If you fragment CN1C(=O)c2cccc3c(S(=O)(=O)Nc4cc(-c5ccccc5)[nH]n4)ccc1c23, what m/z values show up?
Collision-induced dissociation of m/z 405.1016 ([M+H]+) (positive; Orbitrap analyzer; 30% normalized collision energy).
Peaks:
mz: [183.0678, 184.0756, 158.0712, 341.1392, 339.1237, 182.0601, 103.0541, 130.0650]
rel: [100, 62, 24, 6, 6, 4, 4, 4]
